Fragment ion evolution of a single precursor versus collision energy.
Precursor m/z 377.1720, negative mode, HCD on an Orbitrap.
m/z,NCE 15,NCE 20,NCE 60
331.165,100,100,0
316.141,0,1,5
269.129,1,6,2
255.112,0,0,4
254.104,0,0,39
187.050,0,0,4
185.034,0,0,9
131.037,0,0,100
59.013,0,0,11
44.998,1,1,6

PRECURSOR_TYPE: [M+HCOO]-. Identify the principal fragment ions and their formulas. 331.165 C18H23N2O4-. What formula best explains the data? C18H24N2O4. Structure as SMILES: COc1ccc2cc(C(=O)NCC3(OCCO)CCCC3)[nH]c2c1.
